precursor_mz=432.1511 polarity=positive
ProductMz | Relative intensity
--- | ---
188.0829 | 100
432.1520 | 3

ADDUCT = [M+H]+
NEUTRAL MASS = 431.1427
CANDIDATE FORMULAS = C20H22FN5O3S (+2.5 ppm), C16H31ClNO8P (-8.7 ppm), C13H27Cl2F4N5O2 (-9.2 ppm); 184 CHNOPSFCl formulas within 10 ppm
FORMULA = C20H22FN5O3S
RDBE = 12
SMILES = Cc1cc(C)n2nc(C)c(C(=O)N3CCN(S(=O)(=O)c4cccc(F)c4)CC3)c2n1
NAME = 1-(3-fluorobenzenesulfonyl)-4-{2,5,7-trimethylpyrazolo[1,5-a]pyrimidine-3-carbonyl}piperazine
INSTRUMENT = Bruker timsTOF Pro 2
COLLISION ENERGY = 20 eV
CCS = 193.6
